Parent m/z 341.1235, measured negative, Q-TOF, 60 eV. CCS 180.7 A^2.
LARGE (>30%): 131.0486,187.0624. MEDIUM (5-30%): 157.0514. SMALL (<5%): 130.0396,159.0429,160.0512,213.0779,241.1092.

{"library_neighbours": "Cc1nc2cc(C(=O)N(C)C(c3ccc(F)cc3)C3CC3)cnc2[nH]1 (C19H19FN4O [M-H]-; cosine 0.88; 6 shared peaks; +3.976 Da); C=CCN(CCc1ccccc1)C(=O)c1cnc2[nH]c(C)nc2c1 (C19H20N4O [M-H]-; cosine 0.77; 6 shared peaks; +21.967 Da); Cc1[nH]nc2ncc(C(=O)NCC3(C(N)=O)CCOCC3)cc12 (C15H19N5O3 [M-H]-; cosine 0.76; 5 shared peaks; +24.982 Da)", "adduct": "[M-H]-", "neutral_mass": "342.1304", "formula": "C15H17F3N4O2", "groups": "amide, pyridine, morpholine, pyrazole, trifluoromethyl", "smiles": "Cc1[nH]nc2ncc(C(=O)N3CC(C(F)(F)F)OC(C)(C)C3)cc12", "name": "2,2-dimethyl-4-{3-methyl-2H-pyrazolo[3,4-b]pyridine-5-carbonyl}-6-(trifluoromethyl)morpholine"}
